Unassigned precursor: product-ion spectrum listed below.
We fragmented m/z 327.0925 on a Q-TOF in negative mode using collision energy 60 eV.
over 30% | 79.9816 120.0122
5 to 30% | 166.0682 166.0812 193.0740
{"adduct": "[M-H]-", "formula": "C16H16N4O2S", "smiles": "O=S(=O)(NCc1cn(-c2cccc3ccccc23)nn1)C1CC1", "name": "N-{[1-(naphthalen-1-yl)-1H-1,2,3-triazol-4-yl]methyl}cyclopropanesulfonamide"}
